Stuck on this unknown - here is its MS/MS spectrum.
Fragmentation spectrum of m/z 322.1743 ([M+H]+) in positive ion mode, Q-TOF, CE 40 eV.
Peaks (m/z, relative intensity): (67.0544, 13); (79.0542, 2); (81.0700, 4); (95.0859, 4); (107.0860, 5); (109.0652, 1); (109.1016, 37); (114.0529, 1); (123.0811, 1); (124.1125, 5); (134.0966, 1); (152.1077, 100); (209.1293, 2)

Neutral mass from [M+H]+: 322.1743 - 1.0073 = 321.1670 Da.
Mass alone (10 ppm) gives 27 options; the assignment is C14H22F3N3O2, error +1.9 ppm, RDBE 4.
My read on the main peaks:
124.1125 C8H14N+, loss of C6H9F3N2O2
109.1016 C8H13+, loss of C6H10F3N3O2
107.0860 C8H11+, loss of C6H12F3N3O2
81.0700 C6H9+, loss of C8H14F3N3O2
67.0544 C5H7+, loss of C9H16F3N3O2
These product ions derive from CN(CC(F)(F)F)C(=O)CNC(=O)N1CCC2CCCCC21, molecular formula C14H22F3N3O2.
